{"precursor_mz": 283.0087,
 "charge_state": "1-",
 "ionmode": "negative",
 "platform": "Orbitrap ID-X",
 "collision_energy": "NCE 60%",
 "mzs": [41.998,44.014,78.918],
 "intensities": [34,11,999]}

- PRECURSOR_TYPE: [M-H]-
- Candidate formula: C11H13BrN2O2
- Translate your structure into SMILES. O=C(NC1(CCO)CC1)c1ccncc1Br
